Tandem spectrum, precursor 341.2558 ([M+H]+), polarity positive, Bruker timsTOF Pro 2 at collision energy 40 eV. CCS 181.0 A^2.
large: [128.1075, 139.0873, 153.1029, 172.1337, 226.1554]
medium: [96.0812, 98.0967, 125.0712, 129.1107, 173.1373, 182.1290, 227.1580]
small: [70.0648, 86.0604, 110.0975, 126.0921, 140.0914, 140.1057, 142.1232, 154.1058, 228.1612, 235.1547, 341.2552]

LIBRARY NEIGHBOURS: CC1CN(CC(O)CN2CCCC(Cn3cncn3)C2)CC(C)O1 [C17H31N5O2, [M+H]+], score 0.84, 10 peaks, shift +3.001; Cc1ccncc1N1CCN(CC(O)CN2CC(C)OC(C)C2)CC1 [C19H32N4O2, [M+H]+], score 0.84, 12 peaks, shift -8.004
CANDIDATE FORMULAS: C17H32N4O3 (+3.2 ppm), C10H29FN10O2 (+7.7 ppm), C17H35ClF2N2 (+8.3 ppm), C14H34ClFN6 (-9.5 ppm); 13 CHNOPSFCl formulas within 10 ppm
FORMULA: C17H32N4O3
FRAGMENTS: 226.1554 C11H20N3O2+, 172.1337 C9H18NO2+, 128.1075 C7H14NO+
SMILES: CC1CN(CC(O)CN2CCC(N3CCNC3=O)CC2)CC(C)O1
